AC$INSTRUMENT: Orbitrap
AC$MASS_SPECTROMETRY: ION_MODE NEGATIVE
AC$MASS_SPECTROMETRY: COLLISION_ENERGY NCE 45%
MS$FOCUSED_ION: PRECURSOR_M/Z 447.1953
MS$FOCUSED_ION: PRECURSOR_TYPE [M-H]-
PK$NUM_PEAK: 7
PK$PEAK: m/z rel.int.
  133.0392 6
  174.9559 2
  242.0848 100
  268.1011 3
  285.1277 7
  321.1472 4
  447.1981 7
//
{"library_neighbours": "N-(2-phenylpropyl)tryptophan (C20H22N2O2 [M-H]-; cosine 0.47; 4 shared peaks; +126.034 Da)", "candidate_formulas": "C24H25FN6O2 (+0.6 ppm), C14H32N4O12 (+2.0 ppm), C18H35F2O8P (-2.6 ppm); 90 CHNOPSFCl formulas within 5 ppm", "formula": "C24H25FN6O2", "fragments": "321.1472 C17H17N6O-, 285.1277 C14H14FN6-, 242.0848 C12H9FN5-, 133.0392 C5H3N5-", "smiles": "c1(C(=O)NCCn2ncc3c(NCc4ccc(F)cc4)ncnc32)ccc(OC(C)C)cc1"}
